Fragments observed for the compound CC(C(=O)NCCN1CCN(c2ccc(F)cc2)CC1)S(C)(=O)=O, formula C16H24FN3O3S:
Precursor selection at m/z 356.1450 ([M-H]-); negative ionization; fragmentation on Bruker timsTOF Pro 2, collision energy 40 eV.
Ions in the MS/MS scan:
107.018=1.000;
91.994=0.182;
78.987=0.714;
73.983=0.032;
63.963=0.025
CCS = 189.0
